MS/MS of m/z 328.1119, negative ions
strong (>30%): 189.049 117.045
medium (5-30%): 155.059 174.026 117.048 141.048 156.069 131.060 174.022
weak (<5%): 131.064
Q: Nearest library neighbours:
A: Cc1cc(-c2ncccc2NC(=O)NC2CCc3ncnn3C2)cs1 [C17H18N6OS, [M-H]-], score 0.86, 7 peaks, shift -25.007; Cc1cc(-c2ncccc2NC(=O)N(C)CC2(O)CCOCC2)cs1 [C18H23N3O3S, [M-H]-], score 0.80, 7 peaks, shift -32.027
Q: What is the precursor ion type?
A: [M-H]-
Q: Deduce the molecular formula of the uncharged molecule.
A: C17H19N3O2S
Q: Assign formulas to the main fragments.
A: 189.049 C10H9N2S-; 174.026 C9H6N2S-; 117.045 C7H5N2-
Q: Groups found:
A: alcohol; urea; pyridine; thiophene
Q: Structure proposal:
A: Cc1cc(-c2ncccc2NC(=O)NC2C=CC(CO)C2)cs1
Q: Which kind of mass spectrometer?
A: Bruker timsTOF Pro 2
Q: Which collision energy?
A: 20/40/60 eV combined
Q: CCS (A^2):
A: 188.2
